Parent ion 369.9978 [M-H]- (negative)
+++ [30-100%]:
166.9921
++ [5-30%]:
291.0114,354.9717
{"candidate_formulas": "C13H7F6NO3S (0.0 ppm), C10H11FNO11P (-0.8 ppm), C9H9F3N5O4PS (-3.8 ppm), C16H10ClN5S2 (-4.1 ppm); 75 CHNOPSFCl formulas within 5 ppm", "formula": "C13H7F6NO3S", "precursor_ion": "C13H6F6NO3S-", "class": "Benzene and substituted derivatives / Sulfanilides", "groups": "methoxy, aniline nitrogen, sulfonamide, benzene ring, aryl fluoride", "smiles": "COc1ccc(NS(=O)(=O)c2c(F)c(F)c(F)c(F)c2F)cc1F", "name": "Batabulin", "instrument": "Orbitrap ID-X", "collision_energy": "NCE 30%"}
